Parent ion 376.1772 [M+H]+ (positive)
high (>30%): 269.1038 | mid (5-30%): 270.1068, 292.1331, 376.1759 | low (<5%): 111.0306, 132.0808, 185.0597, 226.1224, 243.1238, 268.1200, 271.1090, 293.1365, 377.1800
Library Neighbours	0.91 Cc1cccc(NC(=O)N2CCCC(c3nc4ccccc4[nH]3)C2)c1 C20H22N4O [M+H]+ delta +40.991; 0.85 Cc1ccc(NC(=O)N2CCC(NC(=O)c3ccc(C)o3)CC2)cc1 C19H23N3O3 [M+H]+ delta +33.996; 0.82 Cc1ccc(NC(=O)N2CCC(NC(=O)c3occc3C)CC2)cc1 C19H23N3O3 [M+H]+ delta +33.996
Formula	C21H21N5O2
Smiles	COc1ccc(C2C(C(=O)Nc3ccccc3C)=C(C)Nc3ncnn32)cc1
Instrument	Bruker timsTOF Pro 2
Collision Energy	20 eV
Ccs	194.2
